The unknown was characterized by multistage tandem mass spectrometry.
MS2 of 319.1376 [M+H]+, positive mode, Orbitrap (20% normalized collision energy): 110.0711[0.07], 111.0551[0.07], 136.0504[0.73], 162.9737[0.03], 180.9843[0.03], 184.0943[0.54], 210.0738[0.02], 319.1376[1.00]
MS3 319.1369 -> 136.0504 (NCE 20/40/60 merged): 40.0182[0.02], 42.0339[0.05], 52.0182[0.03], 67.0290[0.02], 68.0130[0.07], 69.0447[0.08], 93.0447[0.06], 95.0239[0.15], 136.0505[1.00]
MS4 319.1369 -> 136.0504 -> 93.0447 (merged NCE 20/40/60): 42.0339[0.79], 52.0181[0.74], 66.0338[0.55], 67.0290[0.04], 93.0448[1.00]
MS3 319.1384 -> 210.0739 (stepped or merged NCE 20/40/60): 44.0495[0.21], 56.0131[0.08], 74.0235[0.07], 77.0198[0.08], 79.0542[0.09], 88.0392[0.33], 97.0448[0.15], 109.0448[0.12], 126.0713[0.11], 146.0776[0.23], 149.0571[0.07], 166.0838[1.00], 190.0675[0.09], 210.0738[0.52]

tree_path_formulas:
C13H18F3N4O2+ -(C7H12F3NO)-> C6H6N3O+ -(CHNO)-> C5H5N2+
C13H18F3N4O2+ -(C5H7N3)-> C8H11F3NO2+
1. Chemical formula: C13H17F3N4O2
2. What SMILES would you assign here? Cc1nccc(NC(=O)N2CCCC(O)(C(F)(F)F)CC2)n1
